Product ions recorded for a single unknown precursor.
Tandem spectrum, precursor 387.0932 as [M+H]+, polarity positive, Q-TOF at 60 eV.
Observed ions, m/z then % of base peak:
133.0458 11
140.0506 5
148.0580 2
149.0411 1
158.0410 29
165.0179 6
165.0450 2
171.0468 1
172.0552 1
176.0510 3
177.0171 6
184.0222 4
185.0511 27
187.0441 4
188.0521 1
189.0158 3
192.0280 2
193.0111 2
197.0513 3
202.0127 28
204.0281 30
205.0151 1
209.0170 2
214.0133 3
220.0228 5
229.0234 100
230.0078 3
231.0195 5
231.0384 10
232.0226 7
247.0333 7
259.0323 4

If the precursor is [M+H]+, then M = 387.0932 - 1.0073 = 386.0859 Da.
Mass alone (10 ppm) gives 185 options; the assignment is C18H15FN4O3S, error +2.7 ppm, RDBE 13.
Proposed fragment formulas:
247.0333 C12H8FN2OS+, loss of C6H8N2O2
231.0384 C12H8FN2S+, loss of C6H8N2O3
229.0234 C12H6FN2S+, loss of C6H10N2O3
214.0133 C12H5FNS+, loss of C6H11N3O3
Fragment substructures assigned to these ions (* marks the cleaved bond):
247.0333 *Oc1ncnc2scc(-c3ccc(F)cc3)c12
231.0384 *c1ncnc2scc(-c3ccc(F)cc3)c12
229.0234 *c1ncnc2scc(-c3ccc(F)cc3)c12
Structure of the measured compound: 1-(2-{[5-(4-fluorophenyl)thieno[2,3-d]pyrimidin-4-yl]oxy}acetyl)-3-(prop-2-en-1-yl)urea, C18H15FN4O3S, C=CCNC(=O)NC(=O)COc1ncnc2scc(-c3ccc(F)cc3)c12.
